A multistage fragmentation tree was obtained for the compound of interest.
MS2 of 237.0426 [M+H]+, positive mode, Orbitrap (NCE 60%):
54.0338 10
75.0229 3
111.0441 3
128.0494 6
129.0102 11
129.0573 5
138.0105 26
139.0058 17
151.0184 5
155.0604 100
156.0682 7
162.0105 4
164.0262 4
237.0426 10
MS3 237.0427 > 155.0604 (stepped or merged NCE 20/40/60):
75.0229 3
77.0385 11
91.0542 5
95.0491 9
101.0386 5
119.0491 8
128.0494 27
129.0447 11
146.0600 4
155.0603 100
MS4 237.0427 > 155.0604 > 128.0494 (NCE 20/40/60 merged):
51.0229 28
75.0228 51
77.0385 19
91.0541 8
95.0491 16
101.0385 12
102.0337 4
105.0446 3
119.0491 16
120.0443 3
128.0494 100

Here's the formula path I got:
C11H10ClN2O2+ -(CH3ClO2)-> C10H7N2+ -(CHN)-> C9H6N+
Best-fit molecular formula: C11H9ClN2O2. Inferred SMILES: Cc1cn(-c2ccccc2Cl)nc1C(=O)O.
